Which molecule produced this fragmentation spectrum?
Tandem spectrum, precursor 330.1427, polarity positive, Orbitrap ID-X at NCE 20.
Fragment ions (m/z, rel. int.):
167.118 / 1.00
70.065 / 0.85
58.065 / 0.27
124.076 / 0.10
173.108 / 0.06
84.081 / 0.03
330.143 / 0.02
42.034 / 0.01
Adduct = [M+H]+
Formula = C15H18F3N3O2
Groups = lactam, tertiary amine, pyridine, trifluoromethyl
Smiles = CN1CC(CN2CC(Oc3ccnc(C(F)(F)F)c3)C2)CC1=O
